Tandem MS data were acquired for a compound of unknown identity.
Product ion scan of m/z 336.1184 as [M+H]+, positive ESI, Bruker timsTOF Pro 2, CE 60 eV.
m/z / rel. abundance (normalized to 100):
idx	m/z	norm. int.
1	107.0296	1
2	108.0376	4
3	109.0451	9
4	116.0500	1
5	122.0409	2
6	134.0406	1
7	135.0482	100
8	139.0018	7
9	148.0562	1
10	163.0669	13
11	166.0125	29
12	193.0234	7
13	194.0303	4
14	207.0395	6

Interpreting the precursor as [M+H]+ gives M = 336.1184 - 1.0073, i.e. 335.1111 Da.
My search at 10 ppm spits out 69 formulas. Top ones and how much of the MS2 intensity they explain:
C9H18FN9S2 +0.2 ppm, 93%
C13H19F2N3O3S -1.2 ppm, 96%
C16H18FN3O2S +2.2 ppm, 100%
C14H23FNO3PS -2.7 ppm, 100%
C14H20F2NO4P +3.9 ppm, 100%
Explained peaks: C16H18FN3O2S ties C14H20F2NO4P. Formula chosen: C16H18FN3O2S (+2.2 ppm, RDBE 9).
Fragments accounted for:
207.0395 C10H8FN2S+, loss of C6H11NO2
194.0303 C9H7FN2S+, loss of C7H12NO2
193.0234 C9H6FN2S+, loss of C7H13NO2
163.0669 C9H8FN2+, loss of C7H11NO2S
109.0451 C7H6F+, loss of C9H13N3O2S; fluorobenzyl
Explained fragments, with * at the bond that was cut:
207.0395 *CSc1ncc(-c2ccc(F)cc2)[nH]1
194.0303 *Sc1ncc(-c2ccc(F)cc2)[nH]1
193.0234 *Sc1ncc(-c2ccc(F)cc2)[nH]1
163.0669 *c1ncc(-c2ccc(F)cc2)[nH]1
Final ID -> O=C(CSc1ncc(-c2ccc(F)cc2)[nH]1)NCC1CCCO1 | C16H18FN3O2S
